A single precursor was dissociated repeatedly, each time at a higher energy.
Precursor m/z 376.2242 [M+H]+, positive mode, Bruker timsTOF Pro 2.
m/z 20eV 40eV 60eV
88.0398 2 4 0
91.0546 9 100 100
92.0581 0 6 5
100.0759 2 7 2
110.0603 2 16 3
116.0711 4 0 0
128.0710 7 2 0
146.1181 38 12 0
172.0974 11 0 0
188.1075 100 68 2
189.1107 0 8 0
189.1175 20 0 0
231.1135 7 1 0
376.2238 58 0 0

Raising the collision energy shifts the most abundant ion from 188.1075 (C12H14NO+) to 91.0546 (C7H7+).
FRAGMENTS	189.1175 C12H15NO+; 188.1075 C12H14NO+; 172.0974 C8H14NO3+; 146.1181 C7H16NO2+; 110.0603 C6H8NO+; 91.0546 C7H7+
FORMULA	C20H29N3O4
NAME	N-(1-benzyl-2-methyl-5-oxopyrrolidin-3-yl)-2-(ethoxymethyl)morpholine-4-carboxamide
SMILES	CCOCC1CN(C(=O)NC2CC(=O)N(Cc3ccccc3)C2C)CCO1
